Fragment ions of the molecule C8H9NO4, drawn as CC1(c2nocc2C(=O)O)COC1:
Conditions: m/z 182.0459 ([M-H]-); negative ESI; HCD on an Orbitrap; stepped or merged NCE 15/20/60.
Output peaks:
41.0029   999 <C2HO-> | 50.0031   86 <C3N-> | 68.0137   127 <C3H2NO-> | 84.9927   233 | 152.0349   23 <C7H6NO3-> | 182.0455   229 <C8H8NO4->
